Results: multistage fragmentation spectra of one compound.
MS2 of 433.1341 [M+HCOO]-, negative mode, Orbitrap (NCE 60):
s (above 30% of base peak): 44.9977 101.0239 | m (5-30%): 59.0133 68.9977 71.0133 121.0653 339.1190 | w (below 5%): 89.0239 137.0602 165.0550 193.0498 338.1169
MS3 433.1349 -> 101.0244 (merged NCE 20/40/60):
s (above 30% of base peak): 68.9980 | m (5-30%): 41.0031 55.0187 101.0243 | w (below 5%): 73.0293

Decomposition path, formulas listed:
C18H25O12- -(C14H20O9)-> C4H5O3-
- MolecularFormula: C17H24O10
- Which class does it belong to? Lipids and lipid-like molecules > Prenol lipids > Terpene glycosides
- Natural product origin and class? Terpenoids / Monoterpenoids / Iridoids monoterpenoids
- What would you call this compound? Verbenalin
- Write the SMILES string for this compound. COC(=O)C1=COC(OC2OC(CO)C(O)C(O)C2O)C2C(C)CC(=O)C12
